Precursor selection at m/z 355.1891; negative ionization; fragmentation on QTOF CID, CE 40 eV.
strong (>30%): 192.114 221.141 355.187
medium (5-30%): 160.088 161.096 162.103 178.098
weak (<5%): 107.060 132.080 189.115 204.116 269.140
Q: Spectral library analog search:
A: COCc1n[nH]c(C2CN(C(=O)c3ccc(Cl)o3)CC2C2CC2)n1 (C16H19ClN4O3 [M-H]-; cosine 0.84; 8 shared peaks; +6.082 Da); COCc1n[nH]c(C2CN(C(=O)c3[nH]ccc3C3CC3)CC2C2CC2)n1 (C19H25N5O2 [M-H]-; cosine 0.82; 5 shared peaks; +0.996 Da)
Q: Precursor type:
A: [M-H]-
Q: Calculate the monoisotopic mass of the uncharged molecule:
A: 356.1961
Q: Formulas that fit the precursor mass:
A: C18H24N6O2 (+0.8 ppm), C17H28N2O6 (+4.6 ppm), C18H29FN2O2S (+8.4 ppm), C13H22F2N10 (-9.3 ppm); 49 CHNOPSFCl formulas within 10 ppm
Q: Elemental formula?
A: C18H24N6O2
Q: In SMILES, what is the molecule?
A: CCc1ncncc1C(=O)N1CC(c2nc(COC)n[nH]2)C(C2CC2)C1
